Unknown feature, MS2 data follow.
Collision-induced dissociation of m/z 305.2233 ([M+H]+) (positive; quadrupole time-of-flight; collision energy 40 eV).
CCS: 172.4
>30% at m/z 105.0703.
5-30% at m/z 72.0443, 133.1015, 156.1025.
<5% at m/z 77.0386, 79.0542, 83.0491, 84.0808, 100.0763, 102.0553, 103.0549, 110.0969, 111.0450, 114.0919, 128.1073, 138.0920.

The [M+H]+ assignment implies a neutral mass of 305.2233 - 1.0073 = 304.2160 Da.
10 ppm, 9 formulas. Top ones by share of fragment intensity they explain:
C15H29FN2O3 -0.6 ppm, 32%
C18H28N2O2 +3.1 ppm, 100%
C11H25FN8O +8.2 ppm, 34%
m/z 111.0450 fits C18H28N2O2 (as C6H7O2+) and rules out C11H25FN8O.
Formula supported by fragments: C18H28N2O2, +3.1 ppm, RDBE 6.
Major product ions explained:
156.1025 C8H14NO2+, loss of C10H15N
133.1015 C10H13+, loss of C8H16N2O2
128.1073 C7H14NO+, loss of C11H15NO
105.0703 C8H9+, loss of C10H20N2O2
72.0443 C3H6NO+, loss of C15H23NO
Possible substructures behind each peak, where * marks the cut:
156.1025 *CC1CCC(C(=O)N(C)C)O1
133.1015 *C(C)Cc1ccccc1C
128.1073 *C(C)NCC1CCC(*)O1
105.0703 *Cc1ccccc1C
Formula C18H28N2O2 - structure Cc1ccccc1CC(C)NCC1CCC(C(=O)N(C)C)O1.
